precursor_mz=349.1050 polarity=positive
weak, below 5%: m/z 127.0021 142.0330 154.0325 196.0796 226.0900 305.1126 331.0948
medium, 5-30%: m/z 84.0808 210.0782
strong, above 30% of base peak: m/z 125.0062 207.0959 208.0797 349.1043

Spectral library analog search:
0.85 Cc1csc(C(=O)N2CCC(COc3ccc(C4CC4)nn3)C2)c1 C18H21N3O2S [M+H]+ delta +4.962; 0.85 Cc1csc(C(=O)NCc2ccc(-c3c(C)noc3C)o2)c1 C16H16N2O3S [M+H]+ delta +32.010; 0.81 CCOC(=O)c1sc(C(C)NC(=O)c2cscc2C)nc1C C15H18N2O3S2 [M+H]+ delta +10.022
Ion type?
[M+H]+
What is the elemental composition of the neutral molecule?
C17H20N2O2S2
Assign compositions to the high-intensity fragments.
208.0797 C11H14NOS+, 207.0959 C11H15N2S+, 125.0062 C6H5OS+, 84.0808 C5H10N+
Compound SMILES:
C(=O)(NCC(NC(=O)c1cscc1C)C1CC1)c1cscc1C
Instrument:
Bruker timsTOF Pro 2
CE:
20 eV
CCS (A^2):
185.6
